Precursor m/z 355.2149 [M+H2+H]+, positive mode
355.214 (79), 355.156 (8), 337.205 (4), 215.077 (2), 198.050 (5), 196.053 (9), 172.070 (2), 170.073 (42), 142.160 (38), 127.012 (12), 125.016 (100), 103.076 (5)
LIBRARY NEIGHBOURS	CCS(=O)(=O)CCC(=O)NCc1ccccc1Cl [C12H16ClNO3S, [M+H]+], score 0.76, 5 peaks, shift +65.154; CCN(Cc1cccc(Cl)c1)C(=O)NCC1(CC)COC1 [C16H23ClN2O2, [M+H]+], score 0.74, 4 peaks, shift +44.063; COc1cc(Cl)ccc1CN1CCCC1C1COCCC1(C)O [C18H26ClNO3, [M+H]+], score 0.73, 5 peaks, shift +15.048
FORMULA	C19H29ClN2O2
SMILES	CCN(Cc1ccccc1Cl)C(=O)NCC1CCOC1C(C)(C)C
INSTRUMENT	Bruker timsTOF Pro 2
COLLISION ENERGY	20 eV
CCS	184.7
